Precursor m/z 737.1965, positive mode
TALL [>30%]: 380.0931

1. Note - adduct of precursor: [2M+Na]+
2. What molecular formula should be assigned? C19H19NO4S
3. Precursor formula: C38H38N2NaO8S2+
4. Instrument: Bruker timsTOF Pro 2
5. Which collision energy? 20 eV
6. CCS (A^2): 262.9
